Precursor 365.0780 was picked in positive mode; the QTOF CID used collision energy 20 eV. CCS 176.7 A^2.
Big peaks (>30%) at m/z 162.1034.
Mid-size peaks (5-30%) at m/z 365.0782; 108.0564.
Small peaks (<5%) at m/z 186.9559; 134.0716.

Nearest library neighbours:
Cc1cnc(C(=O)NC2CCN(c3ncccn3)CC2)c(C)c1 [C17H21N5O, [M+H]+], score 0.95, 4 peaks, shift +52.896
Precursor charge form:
[M+H]+
Empirical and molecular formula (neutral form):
C16H18BrFN4
Peak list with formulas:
162.1034 C9H12N3+, 108.0564 C5H6N3+
Q: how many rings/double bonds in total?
9
Deduced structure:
C(NC1CCN(c2ncccn2)CC1)c1ccc(Br)cc1F
